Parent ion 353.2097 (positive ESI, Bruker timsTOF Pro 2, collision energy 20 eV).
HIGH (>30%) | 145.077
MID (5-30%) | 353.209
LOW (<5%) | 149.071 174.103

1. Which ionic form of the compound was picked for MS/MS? [M+H]+
2. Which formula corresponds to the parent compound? C19H24N6O
3. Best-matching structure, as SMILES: CN1C(=O)CC(CNCc2ccc3c(c2)ncn3C)C1c1nccn1C
